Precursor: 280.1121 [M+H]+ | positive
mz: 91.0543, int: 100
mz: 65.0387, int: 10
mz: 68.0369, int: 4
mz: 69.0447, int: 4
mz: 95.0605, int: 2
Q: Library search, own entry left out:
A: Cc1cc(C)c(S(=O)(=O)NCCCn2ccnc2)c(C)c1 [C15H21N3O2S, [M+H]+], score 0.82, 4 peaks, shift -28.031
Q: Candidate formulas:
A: C13H14F5N (+0.7 ppm), C13H17N3O2S (+2.4 ppm), C14H18NO3P (+8.6 ppm); 24 CHNOPSFCl formulas within 10 ppm
Q: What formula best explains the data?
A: C13H17N3O2S
Q: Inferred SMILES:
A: Cc1ccc(S(=O)(=O)NCCCn2ccnc2)cc1
Q: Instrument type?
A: Bruker timsTOF Pro 2
Q: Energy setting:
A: 60 eV
Q: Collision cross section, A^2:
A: 162.1
